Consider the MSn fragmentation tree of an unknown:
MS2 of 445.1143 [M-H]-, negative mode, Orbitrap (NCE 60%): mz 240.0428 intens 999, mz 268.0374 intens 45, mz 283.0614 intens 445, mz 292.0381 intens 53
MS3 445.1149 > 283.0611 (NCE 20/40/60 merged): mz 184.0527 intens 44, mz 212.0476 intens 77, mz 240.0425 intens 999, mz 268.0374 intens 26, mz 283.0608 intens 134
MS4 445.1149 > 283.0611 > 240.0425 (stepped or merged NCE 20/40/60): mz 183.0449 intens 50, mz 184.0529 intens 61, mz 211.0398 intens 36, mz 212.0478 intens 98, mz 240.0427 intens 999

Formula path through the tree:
C22H21O10- -(C6H10O5)-> C16H11O5- -(C2H3O)-> C14H8O4-
- What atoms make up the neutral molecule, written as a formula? C22H22O10
- What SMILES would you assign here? COc1cc(OC2OC(CO)C(O)C(O)C2O)c2c(c1)C(=O)c1cc(C)cc(O)c1C2=O
- So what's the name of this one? Rheochrysin
